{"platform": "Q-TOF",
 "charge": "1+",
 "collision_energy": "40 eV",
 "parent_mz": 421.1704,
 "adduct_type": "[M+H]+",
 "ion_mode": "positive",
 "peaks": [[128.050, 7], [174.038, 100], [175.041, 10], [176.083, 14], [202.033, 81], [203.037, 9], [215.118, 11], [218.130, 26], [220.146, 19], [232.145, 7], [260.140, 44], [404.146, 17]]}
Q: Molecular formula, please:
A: C23H24N4O2S
Q: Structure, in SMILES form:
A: Cc1c(C#N)c(NC(=O)CSc2ccc3ccccc3n2)n(CC2CCCO2)c1C
Q: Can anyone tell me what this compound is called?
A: N-{3-cyano-4,5-dimethyl-1-[(oxolan-2-yl)methyl]-1H-pyrrol-2-yl}-2-(quinolin-2-ylsulfanyl)acetamide
